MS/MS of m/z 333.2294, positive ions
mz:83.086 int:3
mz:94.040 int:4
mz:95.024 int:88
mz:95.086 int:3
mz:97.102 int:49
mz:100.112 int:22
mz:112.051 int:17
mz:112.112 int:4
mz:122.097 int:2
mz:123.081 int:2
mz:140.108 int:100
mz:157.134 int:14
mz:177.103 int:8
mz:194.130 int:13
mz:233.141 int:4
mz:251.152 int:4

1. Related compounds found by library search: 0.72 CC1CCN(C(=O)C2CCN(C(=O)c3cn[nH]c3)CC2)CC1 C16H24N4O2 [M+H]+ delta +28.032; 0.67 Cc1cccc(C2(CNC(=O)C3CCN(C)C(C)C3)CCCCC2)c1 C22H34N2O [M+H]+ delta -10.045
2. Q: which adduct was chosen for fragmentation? [M+H]+
3. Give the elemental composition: C18H28N4O2
4. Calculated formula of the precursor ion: C18H29N4O2+
5. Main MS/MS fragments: 140.108 C8H14NO+; 112.051 C4H6N3O+; 100.112 C6H14N+; 97.102 C7H13+; 95.024 C4H3N2O+
6. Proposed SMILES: CCC1(CC)CNC(=O)C1NC(=O)c1ccn(C2CCCCC2)n1
7. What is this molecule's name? 1-cyclohexyl-N-(4,4-diethyl-2-oxopyrrolidin-3-yl)-1H-pyrazole-3-carboxamide
8. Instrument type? Bruker timsTOF Pro 2
9. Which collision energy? 40 eV
10. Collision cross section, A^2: 185.1
